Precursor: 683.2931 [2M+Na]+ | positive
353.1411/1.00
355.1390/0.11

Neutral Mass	330.1514
Formula	C17H22N4OS
Fragments	353.1411 C17H22N4NaOS+
Instrument	Bruker timsTOF Pro 2
Collision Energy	40 eV
Ccs	254.5
